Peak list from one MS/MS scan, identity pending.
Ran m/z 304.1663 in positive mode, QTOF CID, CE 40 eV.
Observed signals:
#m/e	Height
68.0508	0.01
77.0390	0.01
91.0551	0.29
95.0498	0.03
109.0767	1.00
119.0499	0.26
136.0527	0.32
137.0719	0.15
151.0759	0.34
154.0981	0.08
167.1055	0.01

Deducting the [M+H]+ adduct from the precursor gives 304.1663 - 1.0073 = 303.1590 Da.
Candidates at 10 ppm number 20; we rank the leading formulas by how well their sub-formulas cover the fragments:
C9H21N9OS +0.2 ppm, 100%
C13H22FN3O4 -1.4 ppm, 100%
C16H21N3O3 +2.4 ppm, 100%
C10H22N7O2P +5.8 ppm, 100%
Parsimony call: C16H21N3O3 (+2.4 ppm, RDBE 8) beats C9H21N9OS, which covers the fragments equally but needs more heteroatom kinds.
With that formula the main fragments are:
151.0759 C9H11O2+, loss of C7H11N3O
137.0719 C7H9N2O+, loss of C9H13NO2
119.0499 C8H7O+, loss of C8H15N3O2
109.0767 C6H9N2+, loss of C10H13NO3
91.0551 C7H7+, loss of C9H15N3O3; benzyl/tropylium
Fragment-to-structure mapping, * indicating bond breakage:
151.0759 *CCc1ccc(O)c(OC)c1
137.0719 *C(=O)Cc1c(C)n[nH]c1C
109.0767 *Cc1c(C)n[nH]c1C
What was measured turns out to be Oc1ccc(CCNC(=O)Cc2c(C)n[nH]c2C)cc1OC, i.e. C16H21N3O3.
